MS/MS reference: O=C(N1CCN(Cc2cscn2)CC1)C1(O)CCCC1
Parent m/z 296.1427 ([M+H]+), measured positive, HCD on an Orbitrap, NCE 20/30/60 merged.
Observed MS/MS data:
**+++ [> 30 %]** 184.090 [C8H14N3S+],296.143 [C14H22N3O2S+],98.006 [C4H4NS+]
**++ [5–30 %]** 67.054 [C5H7+],85.065 [C5H9O+],116.016,95.049 [C6H7O+],85.076 [C4H9N2+],70.995,278.133 [C14H20N3OS+],99.091 [C5H11N2+]
**+ [≤ 5 %]** 84.068 [C4H8N2+],138.091 [C8H12NO+],56.049 [C3H6N+],141.048 [C6H9N2S+],210.070 [C9H12N3OS+]
